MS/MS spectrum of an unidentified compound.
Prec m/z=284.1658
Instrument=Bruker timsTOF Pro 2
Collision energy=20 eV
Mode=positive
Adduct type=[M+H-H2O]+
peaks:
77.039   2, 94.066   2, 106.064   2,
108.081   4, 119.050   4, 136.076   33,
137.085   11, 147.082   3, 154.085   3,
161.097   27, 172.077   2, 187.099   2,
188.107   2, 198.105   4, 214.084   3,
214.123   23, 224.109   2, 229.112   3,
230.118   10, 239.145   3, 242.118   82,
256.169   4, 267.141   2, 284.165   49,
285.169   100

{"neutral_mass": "301.1678", "precursor_ion": "C18H22NO2+", "fragments": "242.118 C15H16NO2+, 161.097 C11H13O+, 136.076 C8H10NO+", "formula": "C18H23NO3", "rdbe": "8", "groups": "alcohol, benzene ring", "smiles": "CC(O)CCc1ccc(OCc2noc3c2CCCC3)cc1"}
